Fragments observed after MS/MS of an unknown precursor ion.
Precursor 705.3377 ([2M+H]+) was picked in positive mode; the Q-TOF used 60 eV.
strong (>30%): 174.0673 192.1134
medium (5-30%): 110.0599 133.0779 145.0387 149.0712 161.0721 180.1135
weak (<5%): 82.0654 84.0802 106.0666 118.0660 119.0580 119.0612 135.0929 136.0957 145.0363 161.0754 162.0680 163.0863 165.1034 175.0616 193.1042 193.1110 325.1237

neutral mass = 352.1648
precursor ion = C36H41N12O4+
fragments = 174.0673 C9H8N3O+; 161.0721 C9H9N2O+; 149.0712 C8H9N2O+; 133.0779 C8H9N2+; 110.0599 C6H8NO+
formula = C18H20N6O2
rdbe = 12
groups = amide; lactam; benzene ring; imidazole; pyrazole
smiles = CN1C(=O)CC(CNC(=O)c2ccc3[nH]cnc3c2)C1c1cnn(C)c1
